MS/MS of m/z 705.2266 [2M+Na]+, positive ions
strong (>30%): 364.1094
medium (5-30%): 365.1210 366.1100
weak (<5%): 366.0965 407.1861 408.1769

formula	C18H19N3O2S
precursor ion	C36H38N6NaO4S2+
instrument	Bruker timsTOF Pro 2
collision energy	20 eV
ccs	259.6
